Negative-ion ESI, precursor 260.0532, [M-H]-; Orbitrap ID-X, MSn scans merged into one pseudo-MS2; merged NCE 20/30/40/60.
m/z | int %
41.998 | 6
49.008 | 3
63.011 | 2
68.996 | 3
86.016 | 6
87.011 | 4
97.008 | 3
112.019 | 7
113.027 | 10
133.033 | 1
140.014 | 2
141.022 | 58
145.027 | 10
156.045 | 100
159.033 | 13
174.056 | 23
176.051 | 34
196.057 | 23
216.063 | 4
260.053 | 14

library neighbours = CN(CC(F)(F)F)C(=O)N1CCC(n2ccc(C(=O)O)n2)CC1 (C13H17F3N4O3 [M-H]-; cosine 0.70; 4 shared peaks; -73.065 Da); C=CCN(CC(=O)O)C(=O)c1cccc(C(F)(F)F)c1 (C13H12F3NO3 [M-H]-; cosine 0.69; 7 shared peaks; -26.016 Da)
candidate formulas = C9H12F5NS (-2.2 ppm), C11H10F3NO3 (-3.1 ppm), C7H16ClNO7 (-4.0 ppm), C9H10ClF2N5 (+4.6 ppm), C6H16FN3O3S2 (-4.7 ppm); 17 CHNOPSFCl formulas within 5 ppm
formula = C11H10F3NO3
precursor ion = C11H9F3NO3-
fragments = 176.051 C10H7FNO-; 174.056 C10H8NO2-; 156.045 C10H6NO-
name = 2-{N-methyl-1-[3-(trifluoromethyl)phenyl]formamido}acetic acid
smiles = CN(CC(=O)O)C(=O)c1cccc(C(F)(F)F)c1
